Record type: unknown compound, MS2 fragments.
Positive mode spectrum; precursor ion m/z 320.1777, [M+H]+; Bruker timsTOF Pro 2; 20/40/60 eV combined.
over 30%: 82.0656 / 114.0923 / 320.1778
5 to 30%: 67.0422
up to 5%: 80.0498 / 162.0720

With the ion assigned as [M+H]+, the free molecule has mass 320.1777 - 1.0073 = 319.1704.
Elemental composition C17H22FN3O2 (+2.6 ppm, RDBE 8), picked from 22 formulas within 10 ppm.
Key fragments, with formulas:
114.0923 C6H12NO+, loss of C11H11FN2O
82.0656 C5H8N+, loss of C12H15FN2O2
67.0422 C4H5N+, loss of C13H18FN2O2
Structural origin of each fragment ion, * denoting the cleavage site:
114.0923 *C1CC(OC)CN1C
82.0656 *C1CC(*)N(C)C1
This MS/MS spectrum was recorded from COC1CC(C(=O)NCCc2c[nH]c3ccc(F)cc23)N(C)C1, which has the formula C17H22FN3O2.
